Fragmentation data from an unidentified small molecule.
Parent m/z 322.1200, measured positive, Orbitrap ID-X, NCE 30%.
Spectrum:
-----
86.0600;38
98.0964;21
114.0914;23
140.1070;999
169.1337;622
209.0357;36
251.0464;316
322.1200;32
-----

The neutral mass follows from [M+H]+ as 322.1200 - 1.0073 = 321.1127 Da.
Considering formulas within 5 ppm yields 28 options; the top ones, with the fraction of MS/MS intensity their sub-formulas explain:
C15H16FN3O4 +0.7 ppm, 100%
C12H21Cl2N5O +1.3 ppm, 100%
C13H18F3N3OS +1.4 ppm, 100%
C11H21ClN5O2P +1.8 ppm, 100%
C12H17F2N3O5 -2.8 ppm, 83%
Fragment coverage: C13H18F3N3OS equals C15H16FN3O4. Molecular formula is C13H18F3N3OS (+1.4 ppm, RDBE 5).
Here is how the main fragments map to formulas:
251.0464 C9H10F3N2OS+, loss of C4H9N
209.0357 C7H8F3N2S+, loss of C6H11NO
169.1337 C9H17N2O+, loss of C4H2F3NS
140.1070 C8H14NO+, loss of C5H5F3N2S
86.0600 C4H8NO+, loss of C9H11F3N2S
Formula C13H18F3N3OS - structure FC(F)(F)c1cnc(CN2CCN(C(C)=O)CC2(C)C)s1.
